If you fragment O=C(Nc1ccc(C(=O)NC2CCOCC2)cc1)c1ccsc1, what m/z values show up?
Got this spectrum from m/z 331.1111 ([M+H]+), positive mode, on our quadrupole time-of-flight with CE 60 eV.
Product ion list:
82.995 10 C4H3S+
93.034 3 C6H5O+
110.990 100 C5H3OS+
120.045 2 C7H6NO+
121.029 5
